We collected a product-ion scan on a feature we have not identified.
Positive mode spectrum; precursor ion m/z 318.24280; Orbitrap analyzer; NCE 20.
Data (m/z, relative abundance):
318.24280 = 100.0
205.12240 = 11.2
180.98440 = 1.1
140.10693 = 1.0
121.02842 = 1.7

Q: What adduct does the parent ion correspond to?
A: [M+H]+
Q: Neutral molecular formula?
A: C20H31NO2
Q: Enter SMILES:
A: CCCCCCOc1ccc(C(=O)N2CC(C)CC(C)C2)cc1
Q: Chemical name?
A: (3,5-dimethylpiperidin-1-yl)[4-(hexyloxy)phenyl]methanone
